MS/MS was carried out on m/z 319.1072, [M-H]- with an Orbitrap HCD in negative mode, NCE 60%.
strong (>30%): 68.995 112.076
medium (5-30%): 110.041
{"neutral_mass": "320.1148", "formula": "C14H16F4N2O2", "precursor_ion": "C14H15F4N2O2-", "smiles": "O=C(Nc1cccc(F)c1)N1CCC(C(O)C(F)(F)F)CC1"}
